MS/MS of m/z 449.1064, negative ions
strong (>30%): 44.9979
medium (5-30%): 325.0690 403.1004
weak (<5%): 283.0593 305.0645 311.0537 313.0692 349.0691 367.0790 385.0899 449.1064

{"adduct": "[M+HCOO]-", "neutral_mass": "404.1094", "formula": "C21H21FO5S", "neutral_losses": "CH2O2 (formic acid from the adduct) to 403.1004", "class": "Carbohydrates and carbohydrate conjugates", "smiles": "OCC1OC(c2ccc(F)c(Cc3cc4ccccc4s3)c2)C(O)C(O)C1O", "name": "Ipragliflozin", "instrument": "Orbitrap ID-X", "collision_energy": "NCE 20"}
